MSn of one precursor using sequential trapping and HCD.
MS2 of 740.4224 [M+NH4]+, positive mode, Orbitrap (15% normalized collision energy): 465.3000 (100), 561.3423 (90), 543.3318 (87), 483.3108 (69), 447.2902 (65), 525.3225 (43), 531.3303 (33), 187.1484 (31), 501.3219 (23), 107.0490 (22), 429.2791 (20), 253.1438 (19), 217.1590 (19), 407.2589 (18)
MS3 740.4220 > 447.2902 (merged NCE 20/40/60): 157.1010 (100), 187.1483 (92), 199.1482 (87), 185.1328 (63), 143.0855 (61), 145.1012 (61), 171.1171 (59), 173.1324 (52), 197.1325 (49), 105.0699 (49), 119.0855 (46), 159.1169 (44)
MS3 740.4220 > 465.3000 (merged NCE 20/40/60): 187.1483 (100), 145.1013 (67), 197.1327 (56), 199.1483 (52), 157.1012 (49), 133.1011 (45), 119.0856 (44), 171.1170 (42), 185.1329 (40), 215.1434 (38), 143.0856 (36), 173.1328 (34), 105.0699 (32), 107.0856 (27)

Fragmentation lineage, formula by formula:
C38H62NO13+ -(C8H23NO10)-> C30H39O3+
C38H62NO13+ -(C8H21NO9)-> C30H41O4+
{"formula": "C38H58O13", "class": "Prenol lipids / Triterpenoids", "smiles": "CC(=O)OC1C(O)CC2(C)C(CCC3(C)C2CC=C2C4C5(CCC(COC6OC(CO)C(O)C(O)C6O)(OC5=O)C4(C)O)C(O)CC23C)C1(C)C"}
